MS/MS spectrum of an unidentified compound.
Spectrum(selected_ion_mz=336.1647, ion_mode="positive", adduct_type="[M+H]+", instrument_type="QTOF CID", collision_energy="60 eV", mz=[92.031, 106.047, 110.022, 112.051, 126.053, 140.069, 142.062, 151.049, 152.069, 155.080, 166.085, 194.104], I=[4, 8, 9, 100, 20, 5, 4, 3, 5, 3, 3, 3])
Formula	C13H20F3N5O2
Groups	amide; tertiary amine; trifluoromethyl
Smiles	FC(F)(F)CN1CCN(C(=O)Cn2ncn(C)c2=O)CC(C)C1
